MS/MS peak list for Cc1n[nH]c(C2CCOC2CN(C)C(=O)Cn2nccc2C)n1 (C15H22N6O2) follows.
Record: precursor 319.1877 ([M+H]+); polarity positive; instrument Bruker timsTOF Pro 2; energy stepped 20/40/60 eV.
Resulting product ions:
# m/z,INTENSITY,ion
95.061,23,C5H7N2+
96.058,4,
122.072,7,C6H8N3+
123.066,8,
124.088,19,C6H10N3+
136.088,18,C7H10N3+
138.103,11,C7H12N3+
148.088,5,C8H10N3+
166.098,87,C8H12N3O+
197.141,59,C9H17N4O+
237.135,6,C11H17N4O2+
319.188,100,C15H23N6O2+
